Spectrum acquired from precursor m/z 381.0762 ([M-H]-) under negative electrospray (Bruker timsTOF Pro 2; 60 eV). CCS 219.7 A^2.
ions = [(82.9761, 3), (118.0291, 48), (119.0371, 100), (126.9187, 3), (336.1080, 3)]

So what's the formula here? C19H15ClN4O3
Determine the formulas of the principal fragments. 118.0291 C7H4NO-
Detected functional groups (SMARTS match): amide, lactam, benzene ring, pyrazole, aryl chloride
Output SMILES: Cc1cn(-c2ccccc2Cl)nc1NC(=O)c1ccc2c(c1)NC(=O)CO2
